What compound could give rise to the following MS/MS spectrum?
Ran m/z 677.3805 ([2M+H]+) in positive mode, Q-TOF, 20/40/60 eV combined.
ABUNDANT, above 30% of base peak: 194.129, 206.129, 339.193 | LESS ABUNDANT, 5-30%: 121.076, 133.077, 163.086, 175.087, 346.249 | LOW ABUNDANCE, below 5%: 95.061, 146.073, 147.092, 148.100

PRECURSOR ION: C36H45N12O2+
FRAGMENTS: 339.193 C18H23N6O+; 206.129 C11H16N3O+; 194.129 C10H16N3O+; 133.077 C8H9N2+; 121.076 C7H9N2+
FORMULA: C18H22N6O
RDBE: 11
SMILES: Cc1ccc(C#N)c(NCC2CCC(=O)N(C)C2c2cnn(C)c2)n1
